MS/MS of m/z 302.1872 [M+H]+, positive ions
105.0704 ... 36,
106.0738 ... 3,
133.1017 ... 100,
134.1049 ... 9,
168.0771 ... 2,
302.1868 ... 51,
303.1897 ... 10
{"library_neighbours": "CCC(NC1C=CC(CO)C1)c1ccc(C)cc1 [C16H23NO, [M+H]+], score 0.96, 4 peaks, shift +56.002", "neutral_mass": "301.1790", "candidate_formulas": "C14H24FN3O3 (-0.8 ppm), C9H25ClFN7O (+2.0 ppm), C17H23N3O2 (+3.0 ppm), C12H24ClN7 (+5.8 ppm), C14H24F5N (-9.9 ppm); 16 CHNOPSFCl formulas within 10 ppm", "formula": "C17H23N3O2", "precursor_ion": "C17H24N3O2+", "fragments": "133.1017 C10H13+; 105.0704 C8H9+", "smiles": "CC(C)c1ccccc1CN1CCC(c2n[nH]c(=O)o2)CC1", "name": "5-(1-{[2-(propan-2-yl)phenyl]methyl}piperidin-4-yl)-2,3-dihydro-1,3,4-oxadiazol-2-one", "instrument": "Bruker timsTOF Pro 2", "collision_energy": "20 eV", "ccs": "177.8"}
